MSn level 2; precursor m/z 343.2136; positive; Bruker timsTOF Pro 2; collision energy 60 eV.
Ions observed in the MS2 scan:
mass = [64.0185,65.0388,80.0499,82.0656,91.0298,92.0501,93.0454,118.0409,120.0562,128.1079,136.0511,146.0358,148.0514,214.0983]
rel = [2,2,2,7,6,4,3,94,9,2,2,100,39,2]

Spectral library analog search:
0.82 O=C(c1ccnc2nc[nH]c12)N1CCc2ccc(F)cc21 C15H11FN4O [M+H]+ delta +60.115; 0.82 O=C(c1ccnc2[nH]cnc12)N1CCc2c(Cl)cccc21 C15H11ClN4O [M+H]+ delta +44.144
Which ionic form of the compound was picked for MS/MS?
[M+H]+
From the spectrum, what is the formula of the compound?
C19H26N4O2
Which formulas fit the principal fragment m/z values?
148.0514 C7H6N3O+; 146.0358 C7H4N3O+; 118.0409 C6H4N3+
Annotated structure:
CCOC1CCCN(C(=O)c2cnc3c(cnn3C3CCCC3)c2)C1
Molecule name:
1-{1-cyclopentyl-1H-pyrazolo[3,4-b]pyridine-5-carbonyl}-3-ethoxypiperidine
